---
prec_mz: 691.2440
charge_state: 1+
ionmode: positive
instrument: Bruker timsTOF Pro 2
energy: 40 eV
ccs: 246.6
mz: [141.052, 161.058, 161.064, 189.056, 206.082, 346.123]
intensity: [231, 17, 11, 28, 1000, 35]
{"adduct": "[2M+H]+", "neutral_mass": "345.1176", "formula": "C19H17F2NO3", "smiles": "Cc1c(O)ccc2c(CNC(C)c3ccc(F)c(F)c3)cc(=O)oc12"}
